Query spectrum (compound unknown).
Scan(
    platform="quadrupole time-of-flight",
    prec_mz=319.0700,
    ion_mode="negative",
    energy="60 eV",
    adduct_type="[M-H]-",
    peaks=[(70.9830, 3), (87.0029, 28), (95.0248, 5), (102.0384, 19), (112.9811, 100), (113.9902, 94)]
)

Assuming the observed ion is [M-H]-, M is 319.0700 + 1.0073 = 320.0773 Da.
Neutral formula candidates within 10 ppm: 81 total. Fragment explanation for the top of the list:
C11H17FN4O2S2 -1.3 ppm, 100%
C8H15F3N4O4S +2.1 ppm, 100%
C14H16N4OS2 +2.3 ppm, 100%
C12H21N2O2PS2 -2.9 ppm, 100%
C13H21ClN2OS2 -3.5 ppm, 100%
Tie-break: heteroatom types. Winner C14H16N4OS2 (+2.3 ppm, RDBE 9); runner-up C11H17FN4O2S2 needs more element kinds.
How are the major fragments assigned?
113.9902 C3H2N2OS-, loss of C11H13N2S
102.0384 C4H8NS-, loss of C10H7N3OS
87.0029 C2H3N2S-, loss of C12H12N2OS
Matched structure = N-[(5-phenyl-1,3,4-thiadiazol-2-yl)methyl]thiomorpholine-4-carboxamide, C14H16N4OS2, O=C(NCc1nnc(-c2ccccc2)s1)N1CCSCC1
